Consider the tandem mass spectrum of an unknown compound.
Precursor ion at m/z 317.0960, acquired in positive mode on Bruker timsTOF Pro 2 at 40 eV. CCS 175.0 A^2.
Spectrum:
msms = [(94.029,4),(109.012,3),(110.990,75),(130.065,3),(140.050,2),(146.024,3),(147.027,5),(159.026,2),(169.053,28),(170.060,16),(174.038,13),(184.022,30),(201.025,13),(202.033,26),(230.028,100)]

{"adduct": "[M+H]+", "neutral_mass": "316.0882", "precursor_ion": "C16H17N2O3S+", "fragments": "230.028 C12H8NO2S+; 202.033 C11H8NOS+; 201.025 C11H7NOS+; 184.022 C11H6NS+; 174.038 C10H8NS+; 170.060 C11H8NO+; 169.053 C11H7NO+; 110.990 C5H3OS+", "neutral_losses": "C4H9NO (morpholine) to 230.028", "formula": "C16H16N2O3S", "groups": "amide; benzene ring; morpholine; thiophene", "smiles": "O=C(Nc1cccc(C(=O)N2CCOCC2)c1)c1cccs1"}
